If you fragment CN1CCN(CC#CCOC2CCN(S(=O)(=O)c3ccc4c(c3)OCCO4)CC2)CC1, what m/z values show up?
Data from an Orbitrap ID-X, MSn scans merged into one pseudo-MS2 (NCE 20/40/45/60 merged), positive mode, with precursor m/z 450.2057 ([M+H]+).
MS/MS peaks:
450.205 | 100; 107.013 | 89; 163.050 | 75; 70.065 | 49; 51.023 | 36; 55.018 | 32; 153.054 | 26; 199.006 | 23; 113.107 | 22; 79.018 | 19;
42.034 | 18; 50.015 | 12
